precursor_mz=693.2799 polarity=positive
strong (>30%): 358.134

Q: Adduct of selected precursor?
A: [2M+Na]+
Q: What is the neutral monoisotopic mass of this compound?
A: 335.1445
Q: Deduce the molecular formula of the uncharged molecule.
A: C17H19F2N3O2
Q: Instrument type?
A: Bruker timsTOF Pro 2
Q: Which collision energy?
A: 20/40/60 eV combined
Q: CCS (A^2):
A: 261.5
